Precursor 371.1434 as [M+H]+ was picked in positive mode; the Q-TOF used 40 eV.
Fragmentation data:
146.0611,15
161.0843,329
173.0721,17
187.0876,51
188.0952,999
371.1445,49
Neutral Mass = 370.1351
Precursor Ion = C20H23N2O3S+
Formula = C20H22N2O3S
Groups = aniline nitrogen, sulfonamide, benzene ring, pyridine
Smiles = CCc1cc(=O)c2cc(NS(=O)(=O)c3cccc(C(C)C)c3)ccc2[nH]1
